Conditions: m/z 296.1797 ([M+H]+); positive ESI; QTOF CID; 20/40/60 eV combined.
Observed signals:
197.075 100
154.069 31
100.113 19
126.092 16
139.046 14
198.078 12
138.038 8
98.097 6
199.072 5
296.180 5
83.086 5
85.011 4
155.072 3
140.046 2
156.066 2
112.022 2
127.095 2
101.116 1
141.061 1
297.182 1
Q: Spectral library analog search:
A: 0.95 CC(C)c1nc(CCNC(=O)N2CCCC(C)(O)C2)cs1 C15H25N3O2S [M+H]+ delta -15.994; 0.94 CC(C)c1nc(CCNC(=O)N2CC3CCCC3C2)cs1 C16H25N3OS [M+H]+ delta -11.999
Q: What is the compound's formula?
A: C15H25N3OS
Q: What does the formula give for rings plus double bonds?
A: 5
Q: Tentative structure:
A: CC(C)c1nc(CCNC(=O)N2CCCCC2C)cs1
